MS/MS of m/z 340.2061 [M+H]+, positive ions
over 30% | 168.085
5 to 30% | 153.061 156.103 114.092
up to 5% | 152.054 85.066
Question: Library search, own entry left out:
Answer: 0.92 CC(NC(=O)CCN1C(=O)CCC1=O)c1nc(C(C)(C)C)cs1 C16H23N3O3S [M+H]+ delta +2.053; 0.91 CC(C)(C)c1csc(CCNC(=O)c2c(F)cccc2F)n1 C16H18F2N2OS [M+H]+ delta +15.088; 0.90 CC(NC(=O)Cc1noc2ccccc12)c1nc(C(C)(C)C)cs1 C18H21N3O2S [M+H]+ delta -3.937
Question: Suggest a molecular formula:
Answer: C17H29N3O2S
Question: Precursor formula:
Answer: C17H30N3O2S+
Question: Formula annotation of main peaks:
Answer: 168.085 C9H14NS+; 156.103 C8H14NO2+; 153.061 C8H11NS+; 152.054 C8H10NS+; 114.092 C6H12NO+
Question: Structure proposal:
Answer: CC(NC(=O)CCNC(=O)C(C)(C)C)c1nc(C(C)(C)C)cs1
Question: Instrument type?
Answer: Bruker timsTOF Pro 2
Question: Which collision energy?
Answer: 40 eV
Question: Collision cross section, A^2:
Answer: 182.0
